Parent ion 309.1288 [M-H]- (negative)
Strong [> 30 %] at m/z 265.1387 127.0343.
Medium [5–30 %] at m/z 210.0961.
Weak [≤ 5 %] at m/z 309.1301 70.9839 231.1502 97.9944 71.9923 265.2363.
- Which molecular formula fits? C15H22N2O3S
- Main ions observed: 265.1387 C14H21N2OS-; 127.0343 C5H7N2S-
- Exam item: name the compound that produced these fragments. 5-methyl-2-{[2-(3-methylcyclohexyl)acetamido]methyl}-1,3-thiazole-4-carboxylic acid
- Candidate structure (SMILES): Cc1sc(CNC(=O)CC2CCCC(C)C2)nc1C(=O)O
- Instrument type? Bruker timsTOF Pro 2
- Energy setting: stepped 20/40/60 eV
- CCS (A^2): 177.4
